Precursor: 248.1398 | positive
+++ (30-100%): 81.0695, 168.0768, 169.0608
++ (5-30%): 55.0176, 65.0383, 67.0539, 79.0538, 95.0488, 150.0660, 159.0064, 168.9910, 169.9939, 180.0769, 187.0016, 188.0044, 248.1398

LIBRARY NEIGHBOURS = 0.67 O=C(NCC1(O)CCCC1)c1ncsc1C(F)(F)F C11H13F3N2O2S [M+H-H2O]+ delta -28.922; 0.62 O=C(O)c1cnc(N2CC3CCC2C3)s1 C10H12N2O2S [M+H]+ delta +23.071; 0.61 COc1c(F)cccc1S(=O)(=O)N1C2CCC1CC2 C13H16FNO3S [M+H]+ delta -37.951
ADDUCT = [M+H-H2O]+
NEUTRAL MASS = 265.1426
CANDIDATE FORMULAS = C13H19N3O3 (+1.7 ppm), C11H21F2N3S (+2.5 ppm), C10H20FN3O4 (-2.6 ppm), C11H24NO4P (-4.6 ppm), C8H20ClN7O (+4.9 ppm)
FORMULA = C13H19N3O3
FRAGMENTS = 180.0769 C8H10N3O2+, 168.0768 C7H10N3O2+, 81.0695 C6H9+, 79.0538 C6H7+, 67.0539 C5H7+
SMILES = Cc1n[nH]c(=O)c(C(=O)NCC2CCCC2O)c1C
INSTRUMENT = Orbitrap ID-X
COLLISION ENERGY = merged NCE 20/30/60
